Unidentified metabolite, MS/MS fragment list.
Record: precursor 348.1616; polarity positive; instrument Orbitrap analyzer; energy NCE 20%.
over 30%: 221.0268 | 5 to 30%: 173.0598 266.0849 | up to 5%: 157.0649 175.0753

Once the [M+H]+ adduct is accounted for, M = 348.1616 - 1.0073 = 347.1543 Da.
5 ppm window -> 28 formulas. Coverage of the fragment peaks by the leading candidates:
C14H26ClN5OS -1.0 ppm, 97%
C19H25NO3S -3.4 ppm, 100%
C10H27FN5O3PS -3.8 ppm, 100%
C17H19F2N5O -4.2 ppm, 93%
C9H21ClF3N9 -5.0 ppm, 94%
Fragment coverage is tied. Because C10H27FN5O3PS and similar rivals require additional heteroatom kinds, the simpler C19H25NO3S is chosen (-3.4 ppm; RDBE 8).
Annotated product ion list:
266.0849 C13H16NO3S+, loss of C6H10
221.0268 C11H9O3S+, loss of C8H17N
157.0649 C11H9O+, loss of C8H17NO2S
The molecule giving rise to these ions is CCN(C1CCCCC1)S(=O)(=O)c1ccc(OC)c2ccccc12 (C19H25NO3S).
